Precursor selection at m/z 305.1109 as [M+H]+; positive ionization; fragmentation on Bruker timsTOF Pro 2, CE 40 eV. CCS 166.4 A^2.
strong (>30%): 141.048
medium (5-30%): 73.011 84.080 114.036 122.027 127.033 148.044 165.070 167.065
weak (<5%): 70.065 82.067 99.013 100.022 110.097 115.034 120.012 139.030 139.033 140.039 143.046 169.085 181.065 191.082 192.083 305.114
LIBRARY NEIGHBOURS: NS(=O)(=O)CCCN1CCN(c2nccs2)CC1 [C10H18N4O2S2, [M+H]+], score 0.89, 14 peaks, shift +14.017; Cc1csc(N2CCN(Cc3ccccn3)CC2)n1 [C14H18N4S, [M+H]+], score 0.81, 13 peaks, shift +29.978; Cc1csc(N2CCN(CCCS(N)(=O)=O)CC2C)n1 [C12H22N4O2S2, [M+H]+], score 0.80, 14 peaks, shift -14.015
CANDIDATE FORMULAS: C9H14F2N8S (+2.0 ppm), C11H20N4O2S2 (+2.8 ppm), C12H23Cl2FO3 (+9.2 ppm); 46 CHNOPSFCl formulas within 10 ppm
FORMULA: C11H20N4O2S2
GROUPS: tertiary amine; sulfonamide; piperazine; thiazole
SMILES: Cc1csc(N2CCN(CCCS(N)(=O)=O)CC2)n1
NAME: 3-[4-(4-methyl-1,3-thiazol-2-yl)piperazin-1-yl]propane-1-sulfonamide
